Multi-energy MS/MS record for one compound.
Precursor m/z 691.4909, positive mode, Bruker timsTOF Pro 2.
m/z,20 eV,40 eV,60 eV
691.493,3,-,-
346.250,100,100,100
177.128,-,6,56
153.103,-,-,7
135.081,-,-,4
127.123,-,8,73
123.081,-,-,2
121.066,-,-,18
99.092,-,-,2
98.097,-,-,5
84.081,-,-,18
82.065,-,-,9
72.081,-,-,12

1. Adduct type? [2M+H]+
2. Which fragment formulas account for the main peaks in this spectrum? 346.250 C20H32N3O2+; 177.128 C12H17O+; 127.123 C7H15N2+; 121.066 C8H9O+; 84.081 C5H10N+; 72.081 C4H10N+
3. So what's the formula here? C20H31N3O2
4. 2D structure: Cc1ccc(CNC(=O)N2CCN3CCC2CC3)c(OCC(C)C)c1
